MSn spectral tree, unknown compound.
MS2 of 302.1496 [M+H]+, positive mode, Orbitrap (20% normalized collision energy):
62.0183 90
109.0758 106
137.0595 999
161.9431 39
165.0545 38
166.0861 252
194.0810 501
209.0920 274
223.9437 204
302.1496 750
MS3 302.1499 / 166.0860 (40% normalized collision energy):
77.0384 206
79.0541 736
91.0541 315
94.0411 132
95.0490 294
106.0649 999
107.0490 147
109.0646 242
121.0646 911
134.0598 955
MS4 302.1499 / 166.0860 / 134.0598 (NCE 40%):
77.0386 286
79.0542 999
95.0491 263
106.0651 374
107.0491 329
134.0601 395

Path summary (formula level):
C16H20N3O3+, minus C7H8N2O gives C9H12NO2+, minus CH4O gives C8H8NO+
formula: C16H19N3O3
name: 2-(2-methoxy-6-{[(pyridin-3-ylmethyl)amino]methyl}phenoxy)acetamide
smiles: COc1cccc(CNCc2cccnc2)c1OCC(N)=O
